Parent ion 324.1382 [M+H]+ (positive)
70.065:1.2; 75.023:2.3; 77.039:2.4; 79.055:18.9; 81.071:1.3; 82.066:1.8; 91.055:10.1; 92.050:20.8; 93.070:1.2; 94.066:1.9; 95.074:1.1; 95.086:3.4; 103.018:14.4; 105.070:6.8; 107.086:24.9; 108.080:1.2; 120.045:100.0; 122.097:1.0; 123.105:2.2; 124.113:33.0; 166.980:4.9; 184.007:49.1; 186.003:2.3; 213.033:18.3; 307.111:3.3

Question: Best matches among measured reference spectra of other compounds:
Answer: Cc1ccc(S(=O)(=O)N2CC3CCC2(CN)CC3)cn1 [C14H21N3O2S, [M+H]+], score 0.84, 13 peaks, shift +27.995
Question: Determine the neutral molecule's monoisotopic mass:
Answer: 323.1304
Question: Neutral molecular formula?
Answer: C15H21N3O3S
Question: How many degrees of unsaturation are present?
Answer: 7
Question: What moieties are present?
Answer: amide; primary amine; sulfonamide; benzene ring; piperidine
Question: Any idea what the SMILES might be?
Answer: NCC12CCC(CC1)CN2S(=O)(=O)c1cccc(C(N)=O)c1
Question: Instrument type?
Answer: Bruker timsTOF Pro 2
Question: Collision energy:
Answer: 40 eV
Question: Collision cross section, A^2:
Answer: 172.1
